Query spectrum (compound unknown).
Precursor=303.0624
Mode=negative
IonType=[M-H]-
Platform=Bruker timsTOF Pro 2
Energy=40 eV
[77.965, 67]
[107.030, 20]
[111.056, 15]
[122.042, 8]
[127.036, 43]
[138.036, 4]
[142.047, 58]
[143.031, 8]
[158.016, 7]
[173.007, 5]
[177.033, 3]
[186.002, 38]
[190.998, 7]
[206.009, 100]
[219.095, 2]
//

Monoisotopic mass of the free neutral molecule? 304.0693. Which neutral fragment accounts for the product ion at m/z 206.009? C5H7NO. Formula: C12H14F2N2O3S. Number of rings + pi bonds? 6. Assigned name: 2,5-difluoro-4-methyl-N-(1-methyl-5-oxopyrrolidin-3-yl)benzene-1-sulfonamide. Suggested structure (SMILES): Cc1cc(F)c(S(=O)(=O)NC2CC(=O)N(C)C2)cc1F.
